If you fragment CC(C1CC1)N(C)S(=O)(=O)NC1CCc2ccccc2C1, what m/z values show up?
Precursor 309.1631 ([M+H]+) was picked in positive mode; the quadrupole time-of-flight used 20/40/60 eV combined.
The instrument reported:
91.055,30 "C7H7+"
115.055,5 "C9H7+"
116.062,7 "C9H8+"
128.062,6 "C10H8+"
129.070,9 "C10H9+"
131.086,100 "C10H11+"
143.086,10
144.083,5
157.102,3
199.148,13
Ion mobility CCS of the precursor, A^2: 250.8
